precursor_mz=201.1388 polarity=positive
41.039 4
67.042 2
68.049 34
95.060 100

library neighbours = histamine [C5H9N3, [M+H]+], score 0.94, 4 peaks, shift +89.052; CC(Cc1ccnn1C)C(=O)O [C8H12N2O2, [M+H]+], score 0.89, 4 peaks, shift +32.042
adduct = [M+H]+
formula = C13H16N2
fragments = 95.060 C5H7N2+
groups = benzene ring; imidazole
smiles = Cc1cccc(C(C)c2cnc[nH]2)c1C
name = 4-[(1S)-1-(2,3-dimethylphenyl)ethyl]-1H-imidazole
instrument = Orbitrap ID-X
collision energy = NCE 60
